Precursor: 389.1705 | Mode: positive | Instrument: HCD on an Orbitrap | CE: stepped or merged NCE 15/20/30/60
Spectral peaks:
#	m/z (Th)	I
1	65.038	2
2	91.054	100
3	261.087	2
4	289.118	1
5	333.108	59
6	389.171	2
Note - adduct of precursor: [M+H]+
What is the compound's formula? C20H24N2O6
Tentative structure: c1(C(=O)OCC)c(OCc2ccccc2)c(=O)ccn1NC(=O)OC(C)(C)C
